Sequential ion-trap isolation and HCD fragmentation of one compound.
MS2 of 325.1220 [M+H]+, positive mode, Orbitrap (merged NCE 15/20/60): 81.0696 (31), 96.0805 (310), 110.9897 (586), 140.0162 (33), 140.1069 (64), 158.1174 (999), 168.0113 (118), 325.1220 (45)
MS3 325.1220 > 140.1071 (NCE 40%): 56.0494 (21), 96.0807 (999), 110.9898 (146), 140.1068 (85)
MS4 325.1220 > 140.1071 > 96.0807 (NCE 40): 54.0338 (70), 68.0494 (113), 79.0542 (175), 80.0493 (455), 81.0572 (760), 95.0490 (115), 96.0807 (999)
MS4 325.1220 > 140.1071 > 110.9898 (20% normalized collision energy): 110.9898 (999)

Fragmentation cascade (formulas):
C15H21N2O4S+ -(C7H7NO3S)-> C8H14NO+ -(C2H4O)-> C6H10N+
1. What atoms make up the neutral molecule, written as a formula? C15H20N2O4S
2. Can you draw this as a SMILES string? O=C(O)CCC1CCCN(C(=O)CNC(=O)c2cccs2)C1
